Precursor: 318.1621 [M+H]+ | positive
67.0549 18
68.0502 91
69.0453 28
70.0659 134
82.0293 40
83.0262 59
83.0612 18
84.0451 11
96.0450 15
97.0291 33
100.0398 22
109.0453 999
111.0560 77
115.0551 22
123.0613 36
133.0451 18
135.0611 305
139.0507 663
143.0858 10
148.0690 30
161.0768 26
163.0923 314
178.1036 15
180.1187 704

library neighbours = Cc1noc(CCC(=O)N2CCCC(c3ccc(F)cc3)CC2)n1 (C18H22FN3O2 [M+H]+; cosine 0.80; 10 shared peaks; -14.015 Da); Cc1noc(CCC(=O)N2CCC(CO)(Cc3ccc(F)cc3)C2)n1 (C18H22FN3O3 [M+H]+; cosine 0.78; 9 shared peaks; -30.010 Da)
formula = C17H20FN3O2
fragments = 180.1187 C11H15FN+; 163.0923 C11H12F+; 139.0507 C6H7N2O2+; 135.0611 C9H8F+; 109.0453 C7H6F+; 82.0293 C4H4NO+; 70.0659 C4H8N+; 68.0502 C4H6N+
diagnostic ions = 109.0453 = fluorobenzyl; 70.0659 = pyrrolinium (proline/pyrrolidine immonium)
smiles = Cc1noc(CCC(=O)N2CCCC2Cc2cccc(F)c2)n1
name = 1-{2-[(3-fluorophenyl)methyl]pyrrolidin-1-yl}-3-(3-methyl-1,2,4-oxadiazol-5-yl)propan-1-one
instrument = Bruker timsTOF Pro 2
collision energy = 40 eV
ccs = 171.0
